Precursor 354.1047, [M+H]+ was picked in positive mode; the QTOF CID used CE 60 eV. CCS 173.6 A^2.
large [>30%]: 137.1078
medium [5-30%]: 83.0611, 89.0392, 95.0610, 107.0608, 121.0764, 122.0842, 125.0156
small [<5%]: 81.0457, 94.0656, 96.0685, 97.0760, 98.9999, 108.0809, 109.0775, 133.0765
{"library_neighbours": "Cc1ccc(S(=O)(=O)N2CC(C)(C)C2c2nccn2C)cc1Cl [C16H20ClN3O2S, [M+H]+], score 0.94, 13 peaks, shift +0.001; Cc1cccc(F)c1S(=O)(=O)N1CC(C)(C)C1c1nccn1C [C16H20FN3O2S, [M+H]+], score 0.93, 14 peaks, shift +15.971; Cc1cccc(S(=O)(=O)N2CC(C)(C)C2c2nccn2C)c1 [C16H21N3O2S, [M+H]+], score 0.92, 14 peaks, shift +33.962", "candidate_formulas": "C8H22Cl2FN7OS (+1.9 ppm), C16H20ClN3O2S (+2.7 ppm), C10H20Cl2F3N5O (-6.4 ppm), C10H20F4N3O2PS (+6.9 ppm), C9H17ClFN9OS (+7.1 ppm); 97 CHNOPSFCl formulas within 10 ppm", "formula": "C16H20ClN3O2S", "fragments": "137.1078 C8H13N2+; 125.0156 C7H6Cl+; 122.0842 C7H10N2+; 107.0608 C6H7N2+; 89.0392 C7H5+", "name": "2-[1-(2-chloro-6-methylbenzenesulfonyl)-3,3-dimethylazetidin-2-yl]-1-methyl-1H-imidazole", "smiles": "Cc1cccc(Cl)c1S(=O)(=O)N1CC(C)(C)C1c1nccn1C"}
